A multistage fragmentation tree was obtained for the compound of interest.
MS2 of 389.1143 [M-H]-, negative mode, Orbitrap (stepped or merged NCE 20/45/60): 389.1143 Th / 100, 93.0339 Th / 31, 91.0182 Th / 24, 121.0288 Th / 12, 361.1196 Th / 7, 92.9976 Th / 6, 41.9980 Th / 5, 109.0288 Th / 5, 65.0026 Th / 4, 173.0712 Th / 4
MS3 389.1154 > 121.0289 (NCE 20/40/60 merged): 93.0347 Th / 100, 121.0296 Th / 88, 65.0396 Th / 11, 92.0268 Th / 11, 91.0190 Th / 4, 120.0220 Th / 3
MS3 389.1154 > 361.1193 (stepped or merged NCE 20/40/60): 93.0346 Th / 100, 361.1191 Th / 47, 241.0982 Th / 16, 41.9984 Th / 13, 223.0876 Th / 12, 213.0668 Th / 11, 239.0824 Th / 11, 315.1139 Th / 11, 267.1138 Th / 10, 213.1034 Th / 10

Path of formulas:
C22H17N2O5- -(C15H12N2O3)-> C7H5O2-
C22H17N2O5- -(CO)-> C21H17N2O4-
{"formula": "C22H18N2O5", "smiles": "O=C(Nc1ccc2c(c1)N(C(=O)c1ccco1)CCC2)c1ccc2c(c1)OCO2"}
